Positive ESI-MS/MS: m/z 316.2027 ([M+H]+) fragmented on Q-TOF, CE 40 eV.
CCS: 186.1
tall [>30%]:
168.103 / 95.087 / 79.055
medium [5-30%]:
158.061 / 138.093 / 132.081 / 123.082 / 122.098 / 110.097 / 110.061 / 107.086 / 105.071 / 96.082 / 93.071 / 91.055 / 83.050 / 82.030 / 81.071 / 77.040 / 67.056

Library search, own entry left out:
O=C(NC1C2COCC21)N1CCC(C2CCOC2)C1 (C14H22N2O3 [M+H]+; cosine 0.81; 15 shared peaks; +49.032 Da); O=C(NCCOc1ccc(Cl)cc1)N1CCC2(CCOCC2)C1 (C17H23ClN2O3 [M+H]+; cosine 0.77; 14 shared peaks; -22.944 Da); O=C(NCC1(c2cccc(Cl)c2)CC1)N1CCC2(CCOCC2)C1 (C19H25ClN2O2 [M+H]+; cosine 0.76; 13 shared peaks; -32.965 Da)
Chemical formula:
C18H25N3O2
Assigned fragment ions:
168.103 C9H14NO2+; 138.093 C8H12NO+; 107.086 C8H11+; 95.087 C7H11+; 93.071 C7H9+; 91.055 C7H7+; 81.071 C6H9+; 79.055 C6H7+
Assigned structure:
NC1c2ccccc2CC1NC(=O)N1CC(C2CCOCC2)C1
